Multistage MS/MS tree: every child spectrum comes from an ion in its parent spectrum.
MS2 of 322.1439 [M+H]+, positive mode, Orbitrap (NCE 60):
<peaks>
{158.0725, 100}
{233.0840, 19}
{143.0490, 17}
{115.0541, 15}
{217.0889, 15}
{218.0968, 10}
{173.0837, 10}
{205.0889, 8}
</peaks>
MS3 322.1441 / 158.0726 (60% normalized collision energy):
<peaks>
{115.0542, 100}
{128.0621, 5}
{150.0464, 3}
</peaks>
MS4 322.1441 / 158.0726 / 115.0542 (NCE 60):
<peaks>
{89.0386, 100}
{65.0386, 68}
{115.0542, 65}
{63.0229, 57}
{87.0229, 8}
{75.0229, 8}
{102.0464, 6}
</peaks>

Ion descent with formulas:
C20H20NO3+, minus C9H10NO2 gives C11H10O+, minus C2H3O gives C9H7+
Q: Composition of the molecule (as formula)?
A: C20H19NO3
Q: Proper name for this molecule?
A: CDC25B-IN-1
Q: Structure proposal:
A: CCOC(=O)c1cccc(Nc2cc(OC)cc3ccccc23)c1
